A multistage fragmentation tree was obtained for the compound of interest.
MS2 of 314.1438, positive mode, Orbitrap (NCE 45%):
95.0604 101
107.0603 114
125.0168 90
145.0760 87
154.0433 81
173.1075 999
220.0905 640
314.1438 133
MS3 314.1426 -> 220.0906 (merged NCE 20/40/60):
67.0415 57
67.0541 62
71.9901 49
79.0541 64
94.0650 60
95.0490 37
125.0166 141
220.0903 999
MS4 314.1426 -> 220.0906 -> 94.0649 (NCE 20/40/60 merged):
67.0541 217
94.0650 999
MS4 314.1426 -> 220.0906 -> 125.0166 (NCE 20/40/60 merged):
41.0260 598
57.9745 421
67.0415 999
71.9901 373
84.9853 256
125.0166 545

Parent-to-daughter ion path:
C16H20N5S+ -(C5H6N2)-> C11H14N3S+ -(C5H6N2S)-> C6H8N+
C16H20N5S+ -(C5H6N2)-> C11H14N3S+ -(C6H9N)-> C5H5N2S+
Q: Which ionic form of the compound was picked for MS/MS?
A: [M+H]+
Q: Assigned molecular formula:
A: C16H19N5S
Q: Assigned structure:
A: c1ccc(N2CC3CCN(c4nnc(C5CC5)s4)C3C2)nc1
